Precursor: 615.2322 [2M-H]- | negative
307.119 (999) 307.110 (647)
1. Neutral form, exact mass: 308.1195
2. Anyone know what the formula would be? C15H20N2O3S
3. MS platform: Bruker timsTOF Pro 2
4. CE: 20 eV
5. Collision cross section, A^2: 244.7
